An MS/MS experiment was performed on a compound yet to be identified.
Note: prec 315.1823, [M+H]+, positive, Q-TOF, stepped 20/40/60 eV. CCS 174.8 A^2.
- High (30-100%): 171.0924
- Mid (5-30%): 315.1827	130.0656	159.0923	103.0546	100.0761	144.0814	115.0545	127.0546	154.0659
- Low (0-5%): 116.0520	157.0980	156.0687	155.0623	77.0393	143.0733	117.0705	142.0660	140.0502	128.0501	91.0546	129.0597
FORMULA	C17H22N4O2
SMILES	CN1CCOC(C(=O)NCc2cn(C)nc2-c2ccccc2)C1
